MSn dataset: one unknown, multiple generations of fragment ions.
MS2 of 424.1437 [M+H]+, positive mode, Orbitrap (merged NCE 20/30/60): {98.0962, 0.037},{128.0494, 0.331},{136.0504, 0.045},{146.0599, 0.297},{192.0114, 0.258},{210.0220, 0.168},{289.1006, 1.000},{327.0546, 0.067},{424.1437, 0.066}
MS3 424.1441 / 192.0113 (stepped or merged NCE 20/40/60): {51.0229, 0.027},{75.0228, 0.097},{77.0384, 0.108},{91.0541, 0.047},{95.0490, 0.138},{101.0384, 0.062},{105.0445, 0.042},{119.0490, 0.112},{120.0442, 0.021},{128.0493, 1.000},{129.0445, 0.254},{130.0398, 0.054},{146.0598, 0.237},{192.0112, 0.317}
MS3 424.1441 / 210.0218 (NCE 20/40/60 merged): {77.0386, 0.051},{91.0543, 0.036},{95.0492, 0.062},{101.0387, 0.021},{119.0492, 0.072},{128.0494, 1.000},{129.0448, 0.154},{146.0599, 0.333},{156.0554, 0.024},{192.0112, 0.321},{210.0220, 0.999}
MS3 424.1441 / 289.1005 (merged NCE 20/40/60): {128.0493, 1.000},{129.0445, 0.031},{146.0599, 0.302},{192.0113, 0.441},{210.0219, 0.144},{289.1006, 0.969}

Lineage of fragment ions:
C21H22N5O3S+, minus C12H16N4O gives C9H6NO2S+
C21H22N5O3S+, minus C6H5N3O gives C15H17N2O2S+
Formula: C21H21N5O3S
Smiles: O=S(=O)(c1cccc2cccnc12)N1CCC(COc2ccc3nccn3n2)CC1
Name: 8-{[4-({imidazo[1,2-b]pyridazin-6-yloxy}methyl)piperidin-1-yl]sulfonyl}quinoline
